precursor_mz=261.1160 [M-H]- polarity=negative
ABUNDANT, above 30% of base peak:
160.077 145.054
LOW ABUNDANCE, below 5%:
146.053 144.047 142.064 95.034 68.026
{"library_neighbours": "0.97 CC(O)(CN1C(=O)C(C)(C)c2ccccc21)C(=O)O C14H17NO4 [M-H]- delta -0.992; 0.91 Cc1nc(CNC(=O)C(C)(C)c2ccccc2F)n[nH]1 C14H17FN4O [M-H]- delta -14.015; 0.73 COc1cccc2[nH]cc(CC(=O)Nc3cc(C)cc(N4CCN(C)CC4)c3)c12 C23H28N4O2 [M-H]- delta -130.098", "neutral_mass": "262.1230", "candidate_formulas": "C13H15FN4O (+1.1 ppm), C13H23FS2 (+2.9 ppm), C16H14N4 (+5.5 ppm), C13H18N4S (-7.4 ppm), C14H24Cl2 (-8.5 ppm); 15 CHNOPSFCl formulas within 10 ppm", "formula": "C13H15FN4O", "fragments": "160.077 C10H10NO-", "smiles": "Fc1ccccc1C(C)(C)C(=O)NCc1nnc[nH]1", "name": "2-(2-fluorophenyl)-2-methyl-N-[(4H-1,2,4-triazol-3-yl)methyl]propanamide", "instrument": "Bruker timsTOF Pro 2", "collision_energy": "40 eV", "ccs": "165.8"}
